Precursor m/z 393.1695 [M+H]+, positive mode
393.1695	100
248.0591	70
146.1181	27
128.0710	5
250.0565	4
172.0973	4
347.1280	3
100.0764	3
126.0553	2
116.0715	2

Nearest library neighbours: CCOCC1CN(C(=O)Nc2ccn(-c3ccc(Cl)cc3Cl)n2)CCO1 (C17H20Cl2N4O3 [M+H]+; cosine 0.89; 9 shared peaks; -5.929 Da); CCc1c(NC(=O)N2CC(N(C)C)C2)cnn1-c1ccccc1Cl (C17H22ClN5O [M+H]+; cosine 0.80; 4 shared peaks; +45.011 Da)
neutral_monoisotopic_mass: 392.1615
What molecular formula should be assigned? C19H25ClN4O3
Note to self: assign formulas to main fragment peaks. 347.1280 C17H20ClN4O2+, 248.0591 C12H11ClN3O+, 172.0973 C8H14NO3+, 146.1181 C7H16NO2+, 128.0710 C6H10NO2+
Fingerprint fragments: 100.0764 = methylene-morpholinium
What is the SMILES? CCOCC1CN(C(=O)Nc2cnn(-c3ccc(Cl)cc3)c2CC)CCO1
MS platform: Bruker timsTOF Pro 2
Which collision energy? 20 eV
Collision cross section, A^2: 200.1
